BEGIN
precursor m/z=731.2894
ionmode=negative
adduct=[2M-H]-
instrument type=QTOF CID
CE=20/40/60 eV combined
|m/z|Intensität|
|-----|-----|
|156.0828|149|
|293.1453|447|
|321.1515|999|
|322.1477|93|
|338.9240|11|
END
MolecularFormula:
C20H19FN4O2
Parent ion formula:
C40H37F2N8O4-
Canonical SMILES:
Cc1c(C(=O)O)nnn1-c1cccc2c1CCN(Cc1ccccc1F)C2
